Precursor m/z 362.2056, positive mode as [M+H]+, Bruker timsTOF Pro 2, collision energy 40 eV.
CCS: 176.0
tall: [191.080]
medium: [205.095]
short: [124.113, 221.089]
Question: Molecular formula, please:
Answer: C17H26F3N3O2
Question: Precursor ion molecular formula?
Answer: C17H27F3N3O2+
Question: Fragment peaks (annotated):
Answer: 221.089 C9H12F3N2O+; 205.095 C9H12F3N2+; 191.080 C8H10F3N2+; 124.113 C8H14N+
Question: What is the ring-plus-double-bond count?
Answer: 5
Question: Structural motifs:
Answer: alcohol; tertiary amine; morpholine; pyrazole; trifluoromethyl
Question: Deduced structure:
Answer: Cc1nn(CC(F)(F)F)c(C)c1C1COCCN1CCC1(O)CCC1
Question: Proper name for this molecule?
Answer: 1-(2-{3-[3,5-dimethyl-1-(2,2,2-trifluoroethyl)-1H-pyrazol-4-yl]morpholin-4-yl}ethyl)cyclobutan-1-ol
